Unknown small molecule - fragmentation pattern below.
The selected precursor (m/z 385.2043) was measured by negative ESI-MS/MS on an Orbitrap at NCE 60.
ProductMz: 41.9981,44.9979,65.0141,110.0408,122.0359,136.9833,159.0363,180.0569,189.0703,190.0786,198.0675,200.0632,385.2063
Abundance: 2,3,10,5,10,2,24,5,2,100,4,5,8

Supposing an [M-H]- ion, M works out to 385.2043 + 1.0073 = 386.2116 Da.
Candidates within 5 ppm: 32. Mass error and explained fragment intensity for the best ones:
C21H27FN4O2 -0.6 ppm, 99%
C22H31N2O2P -1.9 ppm, 85%
C14H24F2N10O +3.4 ppm, 89%
Formula C21H27FN4O2 matches the most product ion signal (-0.6 ppm, 10 rings plus double bonds).
Can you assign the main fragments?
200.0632 C11H7FN3-, loss of C10H19NO2
198.0675 C11H8N3O-, loss of C10H18FNO
190.0786 C10H9FN3-, loss of C11H17NO2
180.0569 C11H6N3-, loss of C10H20FNO2
159.0363 C9H4FN2-, loss of C12H22N2O2
122.0359 C5H4N3O-, loss of C16H22FNO
65.0141 C3HN2-, loss of C18H25FN2O2
Substructure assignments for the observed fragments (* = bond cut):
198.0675 *C(=O)Nc1cc(C)nn1-c1ccc(*)cc1
190.0786 *Nc1cc(C)nn1-c1ccc(F)cc1
159.0363 *c1cc(*)n(-c2ccc(F)cc2)n1
122.0359 *C(=O)Nc1cc(C)nn1*
Candidate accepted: Cc1cc(NC(=O)CNC2CCCC23CCOCC3)n(-c2ccc(F)cc2)n1, C21H27FN4O2.
